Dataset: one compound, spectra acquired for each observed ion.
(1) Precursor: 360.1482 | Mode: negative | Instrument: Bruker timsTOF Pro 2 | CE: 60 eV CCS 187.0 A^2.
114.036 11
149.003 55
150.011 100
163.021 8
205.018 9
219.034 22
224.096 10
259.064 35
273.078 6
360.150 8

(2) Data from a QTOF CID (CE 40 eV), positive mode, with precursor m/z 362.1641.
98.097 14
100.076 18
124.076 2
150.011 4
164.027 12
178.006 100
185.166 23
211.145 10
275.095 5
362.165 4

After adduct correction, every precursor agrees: 361.1555 from 360.1482 as [M-H]-, 361.1568 from 362.1641 as [M+H]+.
Neutral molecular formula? C19H24ClN3O2
Assign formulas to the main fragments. from the [M+H]+ precursor, 211.145 C11H19N2O2+, 185.166 C10H21N2O+, 178.006 C9H5ClNO+, 100.076 C5H10NO+, 98.097 C6H12N+
Proposed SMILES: O=C(c1cc2ccc(Cl)cc2[nH]1)N1CCCC(CN2CCOCC2)C1
